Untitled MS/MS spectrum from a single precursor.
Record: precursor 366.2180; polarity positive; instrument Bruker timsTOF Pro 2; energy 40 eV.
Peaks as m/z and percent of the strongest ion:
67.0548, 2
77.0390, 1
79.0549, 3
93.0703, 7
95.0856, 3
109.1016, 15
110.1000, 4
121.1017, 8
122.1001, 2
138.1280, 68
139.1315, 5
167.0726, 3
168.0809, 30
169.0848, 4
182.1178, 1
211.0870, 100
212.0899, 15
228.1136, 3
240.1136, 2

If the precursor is [M+H]+, then M = 366.2180 - 1.0073 = 365.2107 Da.
Candidates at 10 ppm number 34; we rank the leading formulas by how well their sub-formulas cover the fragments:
C22H27N3O2 +1.1 ppm, 91%
C12H25F2N9O2 +2.2 ppm, 90%
C18H23N9 +8.4 ppm, 89%
C17H28ClN7 +3.4 ppm, 79%
Top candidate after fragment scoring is C22H27N3O2 at +1.1 ppm with RDBE 11.
Which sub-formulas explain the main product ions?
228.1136 C13H14N3O+, loss of C9H14O
211.0870 C13H11N2O+, loss of C9H17NO
168.0809 C12H10N+, loss of C10H18N2O2
138.1280 C9H16N+, loss of C13H12N2O2
121.1017 C9H13+, loss of C13H15N3O2
109.1016 C8H13+, loss of C14H15N3O2
93.0703 C7H9+, loss of C15H19N3O2
Result: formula C22H27N3O2, SMILES c1c(CNC(=O)N2CCC3(O)CCCCC3C2)cccc1-c1ccccn1
Stereo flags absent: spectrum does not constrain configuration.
